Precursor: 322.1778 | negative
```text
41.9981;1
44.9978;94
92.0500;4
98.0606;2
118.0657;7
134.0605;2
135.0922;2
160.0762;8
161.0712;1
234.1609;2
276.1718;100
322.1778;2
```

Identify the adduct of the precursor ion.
[M+HCOO]-
Possible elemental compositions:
C8H23N9S (-0.4 ppm), C15H23N3O2 (+2.1 ppm), C14H28ClNO2 (-4.5 ppm); 5 CHNOPSFCl formulas within 5 ppm
Based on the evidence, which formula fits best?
C15H23N3O2
Parent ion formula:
C16H24N3O4-
Note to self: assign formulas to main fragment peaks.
276.1718 C15H22N3O2-, 160.0762 C10H10NO-, 118.0657 C8H8N-
Tentative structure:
CNCCCC(=O)NC(C)c1cccc(NC(C)=O)c1
MS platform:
Orbitrap ID-X
Energy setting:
NCE 15/20/60 merged
